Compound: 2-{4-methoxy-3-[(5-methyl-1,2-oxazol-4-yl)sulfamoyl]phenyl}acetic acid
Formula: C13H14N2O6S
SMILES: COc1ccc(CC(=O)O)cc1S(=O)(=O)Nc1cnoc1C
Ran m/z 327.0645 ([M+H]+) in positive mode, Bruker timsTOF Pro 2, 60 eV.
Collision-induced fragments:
strong (>30%): 77.040 [C6H5+] 89.040 [C7H5+] 91.055 [C7H7+] 105.034 [C7H5O+] 79.055 [C6H7+]
medium (5-30%): 107.050 [C7H7O+] 134.061 94.041 95.050
weak (<5%): 109.066 [C7H9O+] 135.046 97.065
